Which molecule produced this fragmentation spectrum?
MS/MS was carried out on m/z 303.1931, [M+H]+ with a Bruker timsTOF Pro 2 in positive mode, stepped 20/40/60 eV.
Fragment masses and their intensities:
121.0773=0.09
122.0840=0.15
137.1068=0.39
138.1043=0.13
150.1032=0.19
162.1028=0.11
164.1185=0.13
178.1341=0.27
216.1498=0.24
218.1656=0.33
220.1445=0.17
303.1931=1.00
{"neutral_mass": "302.1855", "precursor_ion": "C15H23N6O+", "fragments": "218.1656 C13H20N3+, 216.1498 C13H18N3+, 178.1341 C10H16N3+", "formula": "C15H22N6O", "rdbe": "8", "groups": "alcohol, aniline nitrogen, piperidine, pyrimidine", "name": "3-[(1H-1,2,3-triazol-1-yl)methyl]-1-(2,5,6-trimethylpyrimidin-4-yl)piperidin-3-ol", "smiles": "c1(C)nc(C)c(C)c(N2CCCC(O)(Cn3ccnn3)C2)n1"}
